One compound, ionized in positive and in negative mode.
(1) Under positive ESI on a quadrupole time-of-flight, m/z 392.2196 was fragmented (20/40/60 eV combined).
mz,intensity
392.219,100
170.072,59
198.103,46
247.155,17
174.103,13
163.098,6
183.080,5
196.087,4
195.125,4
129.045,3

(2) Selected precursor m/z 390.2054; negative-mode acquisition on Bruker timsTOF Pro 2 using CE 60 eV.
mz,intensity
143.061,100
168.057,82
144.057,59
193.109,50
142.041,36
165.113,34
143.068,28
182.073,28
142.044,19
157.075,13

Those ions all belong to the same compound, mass 391.2123 from 392.2196 as [M+H]+, 391.2127 from 390.2054 as [M-H]-.
Formula: C21H25N7O
Fragments: from the [M+H]+ precursor, 247.155 C13H19N4O+, 198.103 C12H12N3+, 174.103 C10H12N3+, 170.072 C10H8N3+, 163.098 C8H11N4+
Smiles: n1c(C(=O)N(C)C)nc(N2CCC(Nc3nccc4ccncc34)C2)c(C)c1C
